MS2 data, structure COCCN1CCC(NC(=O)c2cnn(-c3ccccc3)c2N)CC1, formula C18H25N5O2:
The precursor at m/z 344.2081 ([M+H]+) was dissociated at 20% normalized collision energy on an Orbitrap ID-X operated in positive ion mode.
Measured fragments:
142.1224 134 / 159.1490 230 / 185.1283 160 / 186.0661 370 / 303.1452 32 / 344.2076 999
